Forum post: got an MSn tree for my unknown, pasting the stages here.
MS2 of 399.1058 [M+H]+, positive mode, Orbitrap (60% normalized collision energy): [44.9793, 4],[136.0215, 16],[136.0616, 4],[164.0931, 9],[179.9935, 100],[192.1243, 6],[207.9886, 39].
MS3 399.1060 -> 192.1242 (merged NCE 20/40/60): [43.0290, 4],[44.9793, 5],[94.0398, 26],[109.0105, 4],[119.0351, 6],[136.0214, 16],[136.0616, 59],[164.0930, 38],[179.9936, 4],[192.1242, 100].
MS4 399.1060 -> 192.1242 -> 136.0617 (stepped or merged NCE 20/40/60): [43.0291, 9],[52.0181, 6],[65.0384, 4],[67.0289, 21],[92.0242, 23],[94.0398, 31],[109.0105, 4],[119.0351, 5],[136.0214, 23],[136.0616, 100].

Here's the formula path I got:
C18H19N6OS2+ -(C9H5NOS2)-> C9H14N5+ -(C4H8)-> C5H6N5+
1. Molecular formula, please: C18H18N6OS2
2. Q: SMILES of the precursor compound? CCN(CC)c1ncc(C#N)c(NC(=O)CSc2nc3ccccc3s2)n1
